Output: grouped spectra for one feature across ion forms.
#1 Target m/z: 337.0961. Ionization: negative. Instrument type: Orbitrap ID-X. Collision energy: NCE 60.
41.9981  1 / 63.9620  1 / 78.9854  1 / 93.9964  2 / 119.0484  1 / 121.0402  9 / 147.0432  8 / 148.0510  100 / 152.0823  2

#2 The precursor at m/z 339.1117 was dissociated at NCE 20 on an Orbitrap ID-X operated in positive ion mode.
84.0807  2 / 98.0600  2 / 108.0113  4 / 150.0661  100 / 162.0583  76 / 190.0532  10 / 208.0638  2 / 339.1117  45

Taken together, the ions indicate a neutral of 338.1034 from 337.0961 as [M-H]-, 338.1044 from 339.1117 as [M+H]+.
1. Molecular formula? C14H18N4O4S
2. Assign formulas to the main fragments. from the [M+H]+ precursor, 162.0583 C6H12NO2S+, 150.0661 C7H8N3O+, 108.0113 C2H6NO2S+
3. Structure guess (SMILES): Cc1ccc(-c2noc(C3CCN(S(C)(=O)=O)CC3)n2)c(=O)[nH]1
